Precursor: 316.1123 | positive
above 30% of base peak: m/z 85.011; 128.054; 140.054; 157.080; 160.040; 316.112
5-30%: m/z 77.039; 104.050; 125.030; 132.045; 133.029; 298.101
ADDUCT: [M+H]+
FORMULA: C16H17N3O2S
RDBE: 10
SMILES: CCc1nc(CCNC(=O)Cc2noc3ccccc23)cs1
INSTRUMENT: Bruker timsTOF Pro 2
COLLISION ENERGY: stepped 20/40/60 eV
CCS: 172.6
